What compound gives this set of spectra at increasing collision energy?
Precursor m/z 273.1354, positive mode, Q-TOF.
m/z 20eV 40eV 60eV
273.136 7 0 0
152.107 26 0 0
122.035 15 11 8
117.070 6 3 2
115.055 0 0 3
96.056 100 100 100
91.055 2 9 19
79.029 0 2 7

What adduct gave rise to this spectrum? [M+H]+
Anyone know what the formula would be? C14H16N4O2
Deduced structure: O=C(Nc1cccnn1)NC(CO)Cc1ccccc1
